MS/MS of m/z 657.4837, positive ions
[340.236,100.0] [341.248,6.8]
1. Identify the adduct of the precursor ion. [2M+Na]+
2. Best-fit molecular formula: C19H31N3O
3. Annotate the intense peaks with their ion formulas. 340.236 C19H31N3NaO+
4. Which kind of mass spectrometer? Bruker timsTOF Pro 2
5. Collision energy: 20/40/60 eV combined
6. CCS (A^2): 283.4
